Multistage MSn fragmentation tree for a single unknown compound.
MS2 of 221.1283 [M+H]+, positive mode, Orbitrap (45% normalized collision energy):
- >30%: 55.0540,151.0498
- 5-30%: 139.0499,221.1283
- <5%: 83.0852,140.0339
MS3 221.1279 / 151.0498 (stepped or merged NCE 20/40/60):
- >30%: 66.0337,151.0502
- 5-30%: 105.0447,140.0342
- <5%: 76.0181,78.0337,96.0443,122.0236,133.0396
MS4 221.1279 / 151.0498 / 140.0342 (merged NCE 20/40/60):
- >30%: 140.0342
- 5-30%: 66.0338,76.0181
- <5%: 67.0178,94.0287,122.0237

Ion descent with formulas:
C12H17N2O2+, minus C5H10 gives C7H7N2O2+
Question: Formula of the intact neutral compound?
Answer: C12H16N2O2
Question: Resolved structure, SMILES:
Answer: C(C)C1CCCN1c1cc(C(=O)O)ccn1
Question: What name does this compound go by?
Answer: 2-(2-ethylpyrrolidin-1-yl)pyridine-4-carboxylic acid
